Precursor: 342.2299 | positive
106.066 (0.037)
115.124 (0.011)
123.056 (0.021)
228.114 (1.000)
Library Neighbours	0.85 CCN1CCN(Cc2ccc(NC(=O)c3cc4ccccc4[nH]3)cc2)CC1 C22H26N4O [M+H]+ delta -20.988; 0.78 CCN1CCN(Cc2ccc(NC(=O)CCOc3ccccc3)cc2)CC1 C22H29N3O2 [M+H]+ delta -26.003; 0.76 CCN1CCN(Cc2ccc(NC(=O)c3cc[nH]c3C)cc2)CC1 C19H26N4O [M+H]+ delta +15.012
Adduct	[M+H]+
Candidate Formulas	C17H32N3O2P (-1.7 ppm), C19H27N5O (+3.1 ppm), C18H31NO5 (+7.0 ppm); 16 CHNOPSFCl formulas within 10 ppm
Formula	C19H27N5O
Smiles	C1CN(Cc2ccc(NC(=O)c3cc(CC)n[nH]3)cc2)CCN1CC
Name	3-ethyl-N-{4-[(4-ethylpiperazin-1-yl)methyl]phenyl}-1H-pyrazole-5-carboxamide
Instrument	Bruker timsTOF Pro 2
Collision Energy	20 eV
Ccs	197.8
